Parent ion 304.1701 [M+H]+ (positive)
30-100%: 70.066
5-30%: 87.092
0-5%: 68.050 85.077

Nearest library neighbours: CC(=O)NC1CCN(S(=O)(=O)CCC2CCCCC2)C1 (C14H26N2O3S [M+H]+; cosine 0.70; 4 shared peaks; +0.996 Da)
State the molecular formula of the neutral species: C13H25N3O3S
Main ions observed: 87.092 C4H11N2+, 70.066 C4H8N+, 68.050 C4H6N+
Telltale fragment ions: 70.066 = pyrrolinium (proline/pyrrolidine immonium)
Detected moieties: amide; secondary amine; sulfonamide; piperazine; pyrrolidine
Inferred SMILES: CC(C)CS(=O)(=O)N1CCCC1C(=O)N1CCNCC1
Instrument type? Bruker timsTOF Pro 2
Which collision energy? 60 eV
